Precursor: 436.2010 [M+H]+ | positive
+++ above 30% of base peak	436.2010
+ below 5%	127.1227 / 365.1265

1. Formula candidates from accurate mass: C20H29N5O4S (-0.7 ppm), C15H30ClN9O2S (+1.3 ppm), C17H35F2NO5S2 (+2.9 ppm), C24H21N9 (+4.0 ppm), C14H34ClN5O6S (+4.3 ppm); 77 CHNOPSFCl formulas within 5 ppm
2. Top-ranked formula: C20H29N5O4S
3. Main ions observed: 365.1265 C16H21N4O4S+
4. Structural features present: amide; tertiary amine; sulfonamide; piperazine; pyrrolidine; furan; pyrazole
5. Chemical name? 1-({2-METHYL-5-[4-(PYRROLIDINE-1-CARBONYL)-1H-PYRAZOL-5-YL]FURAN-3-YL}SULFONYL)-4-PROPYLPIPERAZINE
6. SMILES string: c1(-c2[nH]ncc2C(=O)N2CCCC2)cc(S(=O)(=O)N2CCN(CCC)CC2)c(C)o1
7. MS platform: Orbitrap ID-X
8. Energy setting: NCE 20
